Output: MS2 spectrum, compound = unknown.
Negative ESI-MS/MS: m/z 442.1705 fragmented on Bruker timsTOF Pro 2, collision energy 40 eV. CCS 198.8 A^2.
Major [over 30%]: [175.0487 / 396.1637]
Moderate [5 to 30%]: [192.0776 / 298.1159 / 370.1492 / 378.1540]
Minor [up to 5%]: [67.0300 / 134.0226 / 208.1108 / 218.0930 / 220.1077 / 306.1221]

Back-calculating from [M+HCOO]-, 442.1705 - 44.9982 yields a neutral mass of 397.1723 Da.
Accurate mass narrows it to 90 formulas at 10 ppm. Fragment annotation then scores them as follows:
C18H22F3N5O2 -0.7 ppm, 97%
C16H27N7OS2 +1.1 ppm, 100%
C21H21F2N5O +2.2 ppm, 100%
C15H23N7O6 +3.3 ppm, 100%
C21H24FN5S -3.4 ppm, 100%
Fragments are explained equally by C18H22F3N5O2 and C15H23N7O6; identified formula C18H22F3N5O2 (-0.7 ppm, RDBE 9).
Formulas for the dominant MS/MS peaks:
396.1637 C18H21F3N5O2-, loss of formic acid from the adduct (CH2O2)
378.1540 C18H19F3N5O-, loss of CH4O3
370.1492 C16H19F3N5O2-, loss of C3H4O2
192.0776 C9H10N3O2-, loss of C10H13F3N2O2
175.0487 C7H6F3N2-, loss of C12H17N3O4
ID: Cc1cc(C(F)(F)F)cc(NCC2CC(c3nnc4n3CCOC4)CC2O)n1  FORMULA: C18H22F3N5O2
